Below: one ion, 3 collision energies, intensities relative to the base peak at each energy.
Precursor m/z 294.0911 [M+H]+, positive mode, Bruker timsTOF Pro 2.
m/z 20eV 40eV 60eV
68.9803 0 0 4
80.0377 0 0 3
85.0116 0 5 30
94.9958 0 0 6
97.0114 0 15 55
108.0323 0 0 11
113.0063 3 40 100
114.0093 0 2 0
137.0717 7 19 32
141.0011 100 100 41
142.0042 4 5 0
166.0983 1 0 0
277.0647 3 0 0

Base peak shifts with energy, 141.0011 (C6H5O2S+) first, then 113.0063 (C5H5OS+) at the top of the ramp.
Fragments: 141.0011 C6H5O2S+, 137.0717 C7H9N2O+, 113.0063 C5H5OS+, 108.0323 C5H4N2O+, 97.0114 C5H5S+, 85.0116 C4H5S+
Formula: C13H15N3O3S
Smiles: [nH]1nc(CCC)cc1C(=O)NCc1ccc(C(=O)O)s1
